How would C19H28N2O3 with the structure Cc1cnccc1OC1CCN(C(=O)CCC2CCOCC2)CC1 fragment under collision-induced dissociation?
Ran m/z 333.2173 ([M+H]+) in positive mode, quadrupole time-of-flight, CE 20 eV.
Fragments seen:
STRONG (over 30%) | 84.081 / 110.060 / 224.165 / 333.218
MEDIUM (5 to 30%) | 141.092 / 250.145
WEAK (up to 5%) | 95.086 / 206.155
